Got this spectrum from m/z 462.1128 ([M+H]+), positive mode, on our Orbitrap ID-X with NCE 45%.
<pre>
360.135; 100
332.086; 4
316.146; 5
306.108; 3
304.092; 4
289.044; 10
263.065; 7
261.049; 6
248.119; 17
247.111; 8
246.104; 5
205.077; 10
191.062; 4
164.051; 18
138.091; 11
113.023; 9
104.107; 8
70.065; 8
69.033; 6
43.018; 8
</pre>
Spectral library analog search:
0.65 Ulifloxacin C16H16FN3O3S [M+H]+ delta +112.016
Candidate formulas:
C21H20FN3O6S (-0.3 ppm), C16H21ClFN7O4S (+1.5 ppm), C12H25ClF4N5O3PS (+3.2 ppm), C16H30Cl2N3O4PS (-3.6 ppm); 162 CHNOPSFCl formulas within 5 ppm
What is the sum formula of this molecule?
C21H20FN3O6S
Major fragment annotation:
360.135 C18H19FN3O4+; 205.077 C11H10FN2O+; 138.091 C8H12NO+
Structure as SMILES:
Cc1oc(=O)oc1CN1CCN(c2cc3c(cc2F)c(=O)c(C(=O)O)c2n3C(C)S2)CC1
Compound:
Prulifloxacin
